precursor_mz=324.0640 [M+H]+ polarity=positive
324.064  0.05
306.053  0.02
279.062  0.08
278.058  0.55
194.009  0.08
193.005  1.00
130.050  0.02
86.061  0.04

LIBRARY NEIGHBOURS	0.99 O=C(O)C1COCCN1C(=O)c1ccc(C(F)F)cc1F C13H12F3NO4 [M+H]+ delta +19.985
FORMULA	C15H14ClNO5
PRECURSOR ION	C15H15ClNO5+
NEUTRAL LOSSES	CH2O2 (formic acid (or H2O + CO)) to 278.058
SMILES	Cc1c(C(=O)N2CCOCC2C(=O)O)oc2c(Cl)cccc12
INSTRUMENT	Bruker timsTOF Pro 2
COLLISION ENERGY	20 eV
CCS	167.9
